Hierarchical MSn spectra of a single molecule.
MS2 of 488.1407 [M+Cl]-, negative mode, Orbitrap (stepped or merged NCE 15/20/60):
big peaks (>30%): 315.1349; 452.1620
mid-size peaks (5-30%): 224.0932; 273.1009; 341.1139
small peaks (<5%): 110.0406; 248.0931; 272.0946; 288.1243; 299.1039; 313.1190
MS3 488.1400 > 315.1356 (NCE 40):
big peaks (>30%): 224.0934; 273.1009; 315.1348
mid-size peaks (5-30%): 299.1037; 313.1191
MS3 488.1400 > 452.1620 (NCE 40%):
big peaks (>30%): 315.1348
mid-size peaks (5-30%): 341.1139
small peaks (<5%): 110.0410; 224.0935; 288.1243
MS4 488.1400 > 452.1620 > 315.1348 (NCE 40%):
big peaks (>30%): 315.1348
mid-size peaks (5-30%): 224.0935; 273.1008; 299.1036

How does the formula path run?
C25H20ClFN7O- -(C7H5ClFNO)-> C18H15N6-
C25H20ClFN7O- -(ClH)-> C25H19FN7O- -(C7H4FNO)-> C18H15N6-
Question: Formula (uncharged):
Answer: C25H20FN7O
Question: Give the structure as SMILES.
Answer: Cn1cc(-c2ccc3c(Nc4cccc(NC(=O)Nc5cccc(F)c5)c4)ncnc3c2)cn1
Question: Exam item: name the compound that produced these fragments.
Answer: SP-96
